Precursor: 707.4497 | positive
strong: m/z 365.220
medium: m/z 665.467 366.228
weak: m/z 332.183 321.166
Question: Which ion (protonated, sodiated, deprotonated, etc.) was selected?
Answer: [2M+Na]+
Question: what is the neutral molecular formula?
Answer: C21H30N2O2
Question: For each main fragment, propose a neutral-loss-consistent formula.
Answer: 365.220 C21H30N2NaO2+
Question: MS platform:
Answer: Bruker timsTOF Pro 2
Question: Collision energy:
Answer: 20/40/60 eV combined
Question: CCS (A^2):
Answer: 269.8
